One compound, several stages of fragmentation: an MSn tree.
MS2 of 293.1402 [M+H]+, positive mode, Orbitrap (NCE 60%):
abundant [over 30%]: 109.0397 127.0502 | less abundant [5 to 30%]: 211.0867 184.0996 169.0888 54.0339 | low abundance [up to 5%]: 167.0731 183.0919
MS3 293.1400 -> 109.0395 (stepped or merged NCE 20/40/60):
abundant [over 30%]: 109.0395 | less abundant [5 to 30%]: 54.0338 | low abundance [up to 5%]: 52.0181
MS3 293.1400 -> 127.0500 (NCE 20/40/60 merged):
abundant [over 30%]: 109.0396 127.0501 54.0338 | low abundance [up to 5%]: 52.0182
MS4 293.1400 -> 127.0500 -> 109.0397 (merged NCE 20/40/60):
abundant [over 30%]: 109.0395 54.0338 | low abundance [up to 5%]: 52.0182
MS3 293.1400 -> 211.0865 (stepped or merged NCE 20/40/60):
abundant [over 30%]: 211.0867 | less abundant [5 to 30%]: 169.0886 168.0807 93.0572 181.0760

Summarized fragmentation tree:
C17H17N4O+ -(C12H12N2)-> C5H5N2O+
C17H17N4O+ -(C4H6N2)-> C13H11N2O+
{"formula": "C17H16N4O", "smiles": "Cn1ccc(C(=O)Nc2ccc(Cc3ccncc3)cc2)n1"}
